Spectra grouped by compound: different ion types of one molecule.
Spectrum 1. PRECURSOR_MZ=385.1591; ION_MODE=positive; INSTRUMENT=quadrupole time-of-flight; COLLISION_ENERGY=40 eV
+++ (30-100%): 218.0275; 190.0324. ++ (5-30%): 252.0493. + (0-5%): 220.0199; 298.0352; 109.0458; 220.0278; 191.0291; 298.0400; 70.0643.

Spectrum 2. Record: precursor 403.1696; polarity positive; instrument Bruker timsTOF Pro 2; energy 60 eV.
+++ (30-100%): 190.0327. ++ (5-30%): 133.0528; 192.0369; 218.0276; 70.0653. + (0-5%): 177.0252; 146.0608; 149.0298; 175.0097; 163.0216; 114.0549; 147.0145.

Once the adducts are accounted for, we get 402.1624 from 385.1591 as [M+H-H2O]+, 402.1623 from 403.1696 as [M+H]+.
{"formula": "C21H26N2O4S", "fragments": "from the [M+H-H2O]+ precursor, 252.0493 C15H10NOS+; 218.0275 C11H8NO2S+; 190.0324 C10H8NOS+", "smiles": "COc1ccc(-c2ncc(C(=O)N3CCCC3C3COCCC3(C)O)s2)cc1"}
